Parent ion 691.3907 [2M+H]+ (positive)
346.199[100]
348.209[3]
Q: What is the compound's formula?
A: C16H23N7O2
Q: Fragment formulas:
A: 346.199 C16H24N7O2+
Q: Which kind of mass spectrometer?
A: Bruker timsTOF Pro 2
Q: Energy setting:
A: 20 eV
Q: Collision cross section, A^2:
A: 257.0
